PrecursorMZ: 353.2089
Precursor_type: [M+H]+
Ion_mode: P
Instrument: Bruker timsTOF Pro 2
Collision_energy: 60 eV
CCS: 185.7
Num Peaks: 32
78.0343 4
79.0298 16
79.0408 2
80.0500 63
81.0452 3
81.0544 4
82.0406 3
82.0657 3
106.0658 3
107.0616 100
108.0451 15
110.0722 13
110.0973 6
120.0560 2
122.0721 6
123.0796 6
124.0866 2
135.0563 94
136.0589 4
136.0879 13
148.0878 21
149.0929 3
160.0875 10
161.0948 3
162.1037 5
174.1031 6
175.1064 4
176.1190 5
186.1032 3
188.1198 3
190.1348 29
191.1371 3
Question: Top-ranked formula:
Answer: C19H24N6O
Question: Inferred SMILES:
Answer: CCc1ncncc1C(=O)N1CC(c2nc(C3CC3)n[nH]2)C(C2CC2)C1
